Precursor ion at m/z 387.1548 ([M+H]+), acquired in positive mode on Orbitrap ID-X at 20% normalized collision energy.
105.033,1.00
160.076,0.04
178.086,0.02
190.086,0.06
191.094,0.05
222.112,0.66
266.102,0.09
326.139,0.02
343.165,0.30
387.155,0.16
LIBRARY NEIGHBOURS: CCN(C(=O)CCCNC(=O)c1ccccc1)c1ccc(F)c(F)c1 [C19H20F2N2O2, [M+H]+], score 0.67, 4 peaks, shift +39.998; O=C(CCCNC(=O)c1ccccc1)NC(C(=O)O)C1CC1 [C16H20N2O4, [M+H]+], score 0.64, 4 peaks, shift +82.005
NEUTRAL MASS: 386.1478
FORMULA: C20H22N2O6
FRAGMENTS: 343.165 C19H23N2O4+; 266.102 C13H16NO5+; 222.112 C12H16NO3+; 190.086 C11H12NO2+; 105.033 C7H5O+
SMILES: COc1cc(N2CC(CNC(=O)c3ccccc3)OC2=O)cc(OC)c1OC
